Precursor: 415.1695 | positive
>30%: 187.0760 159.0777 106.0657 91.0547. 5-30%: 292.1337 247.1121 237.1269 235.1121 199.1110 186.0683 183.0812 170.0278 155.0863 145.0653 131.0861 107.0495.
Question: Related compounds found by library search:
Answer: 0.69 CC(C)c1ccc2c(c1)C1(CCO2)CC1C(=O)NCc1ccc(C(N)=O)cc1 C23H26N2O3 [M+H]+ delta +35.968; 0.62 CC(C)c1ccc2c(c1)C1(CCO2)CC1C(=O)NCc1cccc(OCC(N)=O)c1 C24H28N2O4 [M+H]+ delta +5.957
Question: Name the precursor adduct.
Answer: [M+H]+
Question: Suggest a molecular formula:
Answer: C22H26N2O4S
Question: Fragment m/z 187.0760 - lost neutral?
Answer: C10H16N2O2S
Question: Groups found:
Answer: amide; sulfonamide; benzene ring
Question: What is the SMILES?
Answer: CC(C)c1ccc2c(c1)C1(CCO2)CC1C(=O)NCc1ccc(S(N)(=O)=O)cc1
Question: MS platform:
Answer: Bruker timsTOF Pro 2
Question: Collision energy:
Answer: 40 eV
Question: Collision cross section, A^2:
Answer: 198.8
